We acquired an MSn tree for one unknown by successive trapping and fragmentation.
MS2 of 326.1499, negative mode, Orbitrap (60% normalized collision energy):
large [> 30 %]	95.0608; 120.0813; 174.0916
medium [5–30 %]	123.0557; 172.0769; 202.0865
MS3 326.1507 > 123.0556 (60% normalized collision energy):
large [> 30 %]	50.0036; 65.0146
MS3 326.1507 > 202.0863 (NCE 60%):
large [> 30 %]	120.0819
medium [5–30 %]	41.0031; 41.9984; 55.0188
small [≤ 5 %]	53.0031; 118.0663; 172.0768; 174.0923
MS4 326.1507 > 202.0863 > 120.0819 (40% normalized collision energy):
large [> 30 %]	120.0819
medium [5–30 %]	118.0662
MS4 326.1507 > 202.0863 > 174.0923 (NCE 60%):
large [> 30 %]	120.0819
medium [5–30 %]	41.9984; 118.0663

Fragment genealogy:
C18H20N3O3- -(C12H13NO2)-> C6H7N2O-
C18H20N3O3- -(C6H8N2O)-> C12H12NO2- -(C4H2O2)-> C8H10N-
C18H20N3O3- -(C6H8N2O)-> C12H12NO2- -(CO)-> C11H12NO-
Q: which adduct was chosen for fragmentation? [M-H]-. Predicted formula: C18H21N3O3. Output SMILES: CC(=NNC(=O)CCC(=O)Nc1ccc(C)c(C)c1)c1ccco1.
